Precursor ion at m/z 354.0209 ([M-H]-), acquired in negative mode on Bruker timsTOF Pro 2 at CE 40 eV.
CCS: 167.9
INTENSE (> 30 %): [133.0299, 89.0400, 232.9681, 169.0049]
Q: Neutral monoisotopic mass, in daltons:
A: 355.0281
Q: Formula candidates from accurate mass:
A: C12H8F2N5O4P (-0.1 ppm), C15H14ClNO5S (+0.2 ppm), C16H10ClN5OS (-3.6 ppm), C7H13Cl2F2N5O5 (+5.6 ppm); 133 CHNOPSFCl formulas within 10 ppm
Q: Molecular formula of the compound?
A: C15H14ClNO5S
Q: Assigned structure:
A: O=C(O)c1cc(C)c(Cl)c(S(=O)(=O)N(C)c2ccc(O)cc2)c1
